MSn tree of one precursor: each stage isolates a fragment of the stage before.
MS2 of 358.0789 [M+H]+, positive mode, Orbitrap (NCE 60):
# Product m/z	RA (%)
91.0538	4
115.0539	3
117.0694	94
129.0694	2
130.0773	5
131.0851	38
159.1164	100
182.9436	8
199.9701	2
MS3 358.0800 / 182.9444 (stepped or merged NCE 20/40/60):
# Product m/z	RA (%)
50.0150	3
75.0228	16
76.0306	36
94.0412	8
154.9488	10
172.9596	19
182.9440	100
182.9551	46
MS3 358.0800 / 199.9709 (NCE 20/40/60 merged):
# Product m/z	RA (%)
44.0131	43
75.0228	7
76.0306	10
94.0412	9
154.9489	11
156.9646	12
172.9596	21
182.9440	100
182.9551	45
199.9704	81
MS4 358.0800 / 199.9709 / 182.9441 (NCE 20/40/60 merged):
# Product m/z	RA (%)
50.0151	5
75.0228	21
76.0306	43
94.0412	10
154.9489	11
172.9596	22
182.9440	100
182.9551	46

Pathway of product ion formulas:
C19H21BrNO+, minus C12H17N gives C7H4BrO+
C19H21BrNO+, minus C12H14 gives C7H7BrNO+, minus H3N gives C7H4BrO+
Give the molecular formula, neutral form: C19H20BrNO
Can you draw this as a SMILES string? CC(NC(=O)c1ccc(Br)cc1)c1ccc2c(c1)CCCC2
